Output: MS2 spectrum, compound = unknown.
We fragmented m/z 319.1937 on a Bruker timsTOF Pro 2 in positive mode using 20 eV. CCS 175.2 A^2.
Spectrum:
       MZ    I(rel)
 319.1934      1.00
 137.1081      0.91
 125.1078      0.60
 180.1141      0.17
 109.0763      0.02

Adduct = [M+H]+
Neutral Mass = 318.1856
Formula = C17H23FN4O
Smiles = CCn1nc(C)c(CNC(=O)NC(C)c2ccc(F)cc2)c1C
